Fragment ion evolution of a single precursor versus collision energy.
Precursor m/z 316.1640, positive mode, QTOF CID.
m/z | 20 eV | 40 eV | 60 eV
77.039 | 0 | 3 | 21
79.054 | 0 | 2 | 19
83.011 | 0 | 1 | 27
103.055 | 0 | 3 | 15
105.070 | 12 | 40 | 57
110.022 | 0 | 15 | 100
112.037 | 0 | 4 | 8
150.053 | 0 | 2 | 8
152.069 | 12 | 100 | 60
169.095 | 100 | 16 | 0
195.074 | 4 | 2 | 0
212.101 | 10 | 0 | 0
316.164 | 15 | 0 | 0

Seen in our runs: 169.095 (C6H12F3N2+) tops the low-energy scan, 110.022 (C3H3F3N+) tops the high-energy scan.
{"adduct": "[M+H]+", "fragments": "169.095 C6H12F3N2+, 152.069 C6H9F3N+, 110.022 C3H3F3N+, 105.070 C8H9+, 103.055 C8H7+, 83.011 C2H2F3+, 79.054 C6H7+, 77.039 C6H5+", "formula": "C15H20F3N3O", "smiles": "CC(NC(=O)NC1CCN(CC(F)(F)F)C1)c1ccccc1", "name": "1-(1-phenylethyl)-3-[1-(2,2,2-trifluoroethyl)pyrrolidin-3-yl]urea"}
